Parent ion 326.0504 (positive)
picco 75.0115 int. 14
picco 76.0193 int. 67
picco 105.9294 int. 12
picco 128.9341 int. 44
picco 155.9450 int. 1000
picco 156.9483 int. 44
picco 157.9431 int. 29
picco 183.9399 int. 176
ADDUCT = [M+H]+
FORMULA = C13H16BrN3O2
SMILES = c1ncc(Br)cc1C(=O)N1CC(C(N)=O)CCC1C
INSTRUMENT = Bruker timsTOF Pro 2
COLLISION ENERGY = 60 eV
CCS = 166.8
